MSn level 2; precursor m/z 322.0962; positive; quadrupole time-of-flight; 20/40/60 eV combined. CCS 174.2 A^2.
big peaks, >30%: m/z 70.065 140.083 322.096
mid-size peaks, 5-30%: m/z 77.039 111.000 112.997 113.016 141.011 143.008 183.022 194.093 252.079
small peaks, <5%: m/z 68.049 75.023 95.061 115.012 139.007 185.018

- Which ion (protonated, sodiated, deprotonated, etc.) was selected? [M+H]+
- Which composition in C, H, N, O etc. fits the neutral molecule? C15H16ClN3O3
- Annotate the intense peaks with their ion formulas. 140.083 C6H10N3O+; 111.000 C6H4Cl+; 70.065 C4H8N+
- Output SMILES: c1cc(OCCC(=O)N2CCCC2c2ncon2)ccc1Cl
